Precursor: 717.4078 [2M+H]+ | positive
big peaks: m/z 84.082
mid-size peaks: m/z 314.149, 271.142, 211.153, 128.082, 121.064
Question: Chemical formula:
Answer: C19H26N4O3
Question: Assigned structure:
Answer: c1cc(CC(=O)N2CCCCC2c2nnc(CN(C)C)o2)ccc1OC
Question: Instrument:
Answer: Bruker timsTOF Pro 2
Question: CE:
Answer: 60 eV
Question: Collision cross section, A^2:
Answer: 261.1
